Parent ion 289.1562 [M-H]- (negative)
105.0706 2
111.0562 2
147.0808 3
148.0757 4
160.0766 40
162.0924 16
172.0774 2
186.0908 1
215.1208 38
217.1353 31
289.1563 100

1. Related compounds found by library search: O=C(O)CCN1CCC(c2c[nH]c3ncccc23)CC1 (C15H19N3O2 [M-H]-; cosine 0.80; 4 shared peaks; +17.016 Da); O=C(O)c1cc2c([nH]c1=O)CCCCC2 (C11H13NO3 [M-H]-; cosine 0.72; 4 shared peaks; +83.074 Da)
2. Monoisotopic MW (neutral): 290.1630
3. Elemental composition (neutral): C16H22N2O3
4. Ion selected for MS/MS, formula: C16H21N2O3-
5. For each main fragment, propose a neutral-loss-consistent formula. 217.1353 C13H17N2O-, 215.1208 C13H15N2O-, 160.0766 C10H10NO-
6. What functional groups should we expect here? carboxylic acid, amide, tertiary amine, benzene ring, piperazine
7. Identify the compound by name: 3-[4-(3,5-dimethylbenzoyl)piperazin-1-yl]propanoic acid
8. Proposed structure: Cc1cc(C)cc(C(=O)N2CCN(CCC(=O)O)CC2)c1
9. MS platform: Bruker timsTOF Pro 2
10. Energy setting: 20/40/60 eV combined
11. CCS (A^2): 180.2
